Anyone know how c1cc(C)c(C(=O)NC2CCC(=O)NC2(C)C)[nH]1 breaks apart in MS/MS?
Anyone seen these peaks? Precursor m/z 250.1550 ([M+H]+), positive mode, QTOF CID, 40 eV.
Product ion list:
Ion m/z;Rel. Int. [%]
80.050;15
81.071;2
83.085;3
84.081;9
98.098;2
108.045;100
109.065;2
126.092;22
Collision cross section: 158.3
